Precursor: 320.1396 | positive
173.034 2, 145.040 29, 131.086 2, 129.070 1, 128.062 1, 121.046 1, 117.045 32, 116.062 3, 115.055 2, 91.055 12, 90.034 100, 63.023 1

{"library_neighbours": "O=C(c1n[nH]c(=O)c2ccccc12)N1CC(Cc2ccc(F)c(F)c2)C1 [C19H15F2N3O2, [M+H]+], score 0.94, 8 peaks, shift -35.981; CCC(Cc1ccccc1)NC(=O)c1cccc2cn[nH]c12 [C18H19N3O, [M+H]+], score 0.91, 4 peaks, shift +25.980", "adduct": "[M+H]+", "neutral_mass": "319.1321", "candidate_formulas": "C19H17N3O2 (+0.8 ppm), C13H23Cl2N5 (-2.3 ppm), C14H18ClN7 (+3.5 ppm), C9H18FN9OS (-5.0 ppm), C10H24F2N3O2PS (+8.9 ppm); 44 CHNOPSFCl formulas within 10 ppm", "formula": "C19H17N3O2", "smiles": "O=C(c1n[nH]c(=O)c2ccccc12)N1CCC(c2ccccc2)C1", "instrument": "Bruker timsTOF Pro 2", "collision_energy": "60 eV", "ccs": "177.3"}
